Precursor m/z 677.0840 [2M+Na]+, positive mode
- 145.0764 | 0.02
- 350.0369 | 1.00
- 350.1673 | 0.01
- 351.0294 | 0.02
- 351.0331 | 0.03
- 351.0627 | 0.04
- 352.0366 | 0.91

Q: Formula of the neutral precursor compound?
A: C14H18BrNO3
Q: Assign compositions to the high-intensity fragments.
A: 350.0369 C14H18BrNNaO3+
Q: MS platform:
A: Bruker timsTOF Pro 2
Q: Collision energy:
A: stepped 20/40/60 eV
Q: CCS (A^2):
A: 268.6
